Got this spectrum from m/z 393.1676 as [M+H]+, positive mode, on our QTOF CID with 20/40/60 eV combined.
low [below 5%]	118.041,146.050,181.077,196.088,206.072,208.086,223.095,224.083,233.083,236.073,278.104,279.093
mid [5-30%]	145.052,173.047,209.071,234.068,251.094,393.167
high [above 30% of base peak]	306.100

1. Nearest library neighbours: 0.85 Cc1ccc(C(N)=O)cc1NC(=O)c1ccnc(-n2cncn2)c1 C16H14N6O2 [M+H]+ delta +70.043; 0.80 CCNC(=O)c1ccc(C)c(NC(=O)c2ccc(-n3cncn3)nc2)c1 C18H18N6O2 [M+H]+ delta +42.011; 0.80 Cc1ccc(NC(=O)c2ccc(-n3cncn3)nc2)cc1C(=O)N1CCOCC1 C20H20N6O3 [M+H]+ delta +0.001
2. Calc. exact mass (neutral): 392.1597
3. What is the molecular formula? C20H20N6O3
4. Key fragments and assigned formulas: 306.100 C16H12N5O2+; 234.068 C14H8N3O+; 209.071 C13H9N2O+; 173.047 C8H5N4O+; 145.052 C7H5N4+
5. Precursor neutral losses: C4H9NO (morpholine) to 306.100
6. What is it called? N-[4-methyl-3-(morpholine-4-carbonyl)phenyl]-2-(1H-1,2,4-triazol-1-yl)pyridine-4-carboxamide
7. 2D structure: Cc1ccc(NC(=O)c2ccnc(-n3cncn3)c2)cc1C(=O)N1CCOCC1
